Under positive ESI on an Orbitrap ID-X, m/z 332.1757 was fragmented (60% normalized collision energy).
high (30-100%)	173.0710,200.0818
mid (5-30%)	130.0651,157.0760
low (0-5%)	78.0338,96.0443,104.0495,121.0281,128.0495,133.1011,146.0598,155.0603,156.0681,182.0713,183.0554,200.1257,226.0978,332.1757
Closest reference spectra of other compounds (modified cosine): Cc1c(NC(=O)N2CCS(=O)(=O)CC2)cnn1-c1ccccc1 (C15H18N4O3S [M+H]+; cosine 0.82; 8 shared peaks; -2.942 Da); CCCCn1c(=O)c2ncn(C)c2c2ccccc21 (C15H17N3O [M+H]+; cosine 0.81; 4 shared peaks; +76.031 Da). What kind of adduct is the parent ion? [M+H]+. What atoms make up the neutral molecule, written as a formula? C21H21N3O. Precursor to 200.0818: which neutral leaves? C10H12. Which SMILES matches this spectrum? c1cc(C(C)NC(=O)c2ccc(-c3cccnc3)nc2)c(C)cc1C.
